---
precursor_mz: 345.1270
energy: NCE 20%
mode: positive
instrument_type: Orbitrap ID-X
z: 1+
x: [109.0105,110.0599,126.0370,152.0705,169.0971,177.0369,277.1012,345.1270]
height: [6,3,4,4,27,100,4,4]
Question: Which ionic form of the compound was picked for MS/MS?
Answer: [M+H]+
Question: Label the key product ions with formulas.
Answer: 177.0369 C10H9OS+; 169.0971 C8H13N2O2+; 152.0705 C8H10NO2+; 126.0370 C6H8NS+; 109.0105 C6H5S+
Question: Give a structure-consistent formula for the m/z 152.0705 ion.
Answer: C8H10NO2+
Question: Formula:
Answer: C18H20N2O3S
Question: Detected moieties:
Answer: amide, furan, thiophene
Question: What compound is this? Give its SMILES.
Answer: Cc1noc(C)c1CCC(=O)NCC(c1ccsc1)c1ccco1
